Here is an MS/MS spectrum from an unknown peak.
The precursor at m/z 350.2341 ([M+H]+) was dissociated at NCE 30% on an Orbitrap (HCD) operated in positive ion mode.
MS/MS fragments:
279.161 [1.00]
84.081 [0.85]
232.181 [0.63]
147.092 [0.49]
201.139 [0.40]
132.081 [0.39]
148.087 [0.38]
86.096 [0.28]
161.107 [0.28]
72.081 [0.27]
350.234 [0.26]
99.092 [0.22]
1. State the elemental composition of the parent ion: C21H28N5+
2. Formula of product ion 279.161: C17H19N4+
3. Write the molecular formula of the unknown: C21H27N5
4. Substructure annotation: primary amine, tertiary amine, benzene ring, pyridine, imidazole
5. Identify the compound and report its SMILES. NCCCCN(Cc1nc2ccccc2[nH]1)C1CCCc2cccnc21
